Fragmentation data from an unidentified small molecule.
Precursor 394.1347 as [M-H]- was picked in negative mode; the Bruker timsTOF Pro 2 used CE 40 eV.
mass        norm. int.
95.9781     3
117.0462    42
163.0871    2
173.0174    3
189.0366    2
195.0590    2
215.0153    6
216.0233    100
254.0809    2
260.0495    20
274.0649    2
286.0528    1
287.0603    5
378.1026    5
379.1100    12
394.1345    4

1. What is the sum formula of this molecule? C20H21N5O2S
2. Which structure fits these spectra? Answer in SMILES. c1nn(-c2ccccc2)c(NC(=O)c2ccc(C(=O)N(C)C)nc2C)c1SC
